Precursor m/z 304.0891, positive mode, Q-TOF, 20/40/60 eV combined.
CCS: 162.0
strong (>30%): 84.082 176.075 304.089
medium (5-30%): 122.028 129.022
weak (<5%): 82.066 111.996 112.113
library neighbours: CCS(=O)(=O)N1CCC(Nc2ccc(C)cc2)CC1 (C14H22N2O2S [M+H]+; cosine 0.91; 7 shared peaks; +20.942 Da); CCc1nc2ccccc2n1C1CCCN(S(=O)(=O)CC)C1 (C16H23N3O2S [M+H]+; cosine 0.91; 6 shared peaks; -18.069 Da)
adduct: [M+H]+
formula: C12H18ClN3O2S
precursor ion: C12H19ClN3O2S+
fragments: 176.075 C7H14NO2S+, 129.022 C5H6ClN2+, 122.028 C3H8NO2S+, 84.082 C5H10N+
smiles: CCS(=O)(=O)N1CCC(Nc2ccc(Cl)cn2)CC1
